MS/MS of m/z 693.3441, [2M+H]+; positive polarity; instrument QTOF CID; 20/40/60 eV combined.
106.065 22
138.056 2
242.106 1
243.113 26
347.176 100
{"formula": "C22H22N2O2", "name": "4-(1-phenylethoxy)-N-[2-(pyridin-3-yl)ethyl]benzamide", "smiles": "CC(Oc1ccc(C(=O)NCCc2cccnc2)cc1)c1ccccc1"}
